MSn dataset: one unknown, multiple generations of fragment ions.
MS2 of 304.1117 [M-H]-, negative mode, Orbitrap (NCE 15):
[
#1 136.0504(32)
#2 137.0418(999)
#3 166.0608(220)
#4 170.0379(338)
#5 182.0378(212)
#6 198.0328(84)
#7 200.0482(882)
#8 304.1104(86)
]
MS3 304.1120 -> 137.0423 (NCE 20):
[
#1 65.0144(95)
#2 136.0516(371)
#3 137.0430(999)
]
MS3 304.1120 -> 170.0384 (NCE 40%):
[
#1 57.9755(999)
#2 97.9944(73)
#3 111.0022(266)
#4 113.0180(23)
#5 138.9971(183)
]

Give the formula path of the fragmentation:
C15H18N3O2S- -(C7H9N3O2)-> C8H9S-
C15H18N3O2S- -(C9H10O)-> C6H8N3OS-
State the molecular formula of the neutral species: C15H19N3O2S
Canonical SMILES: CNC(=O)Cn1c(CO)cnc1SCc1ccccc1C
